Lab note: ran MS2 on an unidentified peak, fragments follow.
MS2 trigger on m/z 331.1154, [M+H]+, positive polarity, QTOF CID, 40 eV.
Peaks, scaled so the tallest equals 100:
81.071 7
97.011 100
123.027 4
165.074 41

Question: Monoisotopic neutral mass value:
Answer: 330.1072
Question: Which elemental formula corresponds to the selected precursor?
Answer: C14H23N2O3S2+
Question: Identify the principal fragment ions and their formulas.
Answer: 165.074 C10H13S+; 97.011 C5H5S+; 81.071 C6H9+
Question: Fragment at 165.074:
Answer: C10H13S+
Question: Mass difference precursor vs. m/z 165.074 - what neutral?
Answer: C4H10N2O3S
Question: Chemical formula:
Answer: C14H22N2O3S2
Question: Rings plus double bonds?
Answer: 5
Question: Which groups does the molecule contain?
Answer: amide; sulfonamide; thiophene
Question: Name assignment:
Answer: N-(2-methanesulfonamidoethyl)-1-(thiophen-2-yl)cyclohexane-1-carboxamide
Question: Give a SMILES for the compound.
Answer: CS(=O)(=O)NCCNC(=O)C1(c2cccs2)CCCCC1
